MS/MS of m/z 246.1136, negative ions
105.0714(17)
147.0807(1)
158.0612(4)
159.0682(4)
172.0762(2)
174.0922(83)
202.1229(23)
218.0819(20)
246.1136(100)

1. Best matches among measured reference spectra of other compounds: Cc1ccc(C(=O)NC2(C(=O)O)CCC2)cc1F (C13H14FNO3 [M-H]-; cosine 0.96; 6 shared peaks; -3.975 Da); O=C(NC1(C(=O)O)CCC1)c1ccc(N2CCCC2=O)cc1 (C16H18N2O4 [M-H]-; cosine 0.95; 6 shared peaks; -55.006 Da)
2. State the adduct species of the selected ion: [M-H]-
3. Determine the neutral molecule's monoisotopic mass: 247.1208
4. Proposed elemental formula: C14H17NO3
5. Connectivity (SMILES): Cc1cccc(C(=O)NC2(C(=O)O)CCC2)c1C
6. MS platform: Bruker timsTOF Pro 2
7. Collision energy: 20/40/60 eV combined
8. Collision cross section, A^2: 164.9
